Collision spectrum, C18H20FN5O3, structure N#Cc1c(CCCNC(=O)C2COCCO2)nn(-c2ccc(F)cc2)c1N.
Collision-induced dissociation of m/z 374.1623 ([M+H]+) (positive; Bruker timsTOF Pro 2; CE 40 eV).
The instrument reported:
87.0441,27
173.0509,3
177.0828,13
199.0670,2
201.0824,15
215.0736,7
216.0876,4
226.0774,5
243.1047,100
260.1314,4
284.1314,2
Collision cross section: 192.8
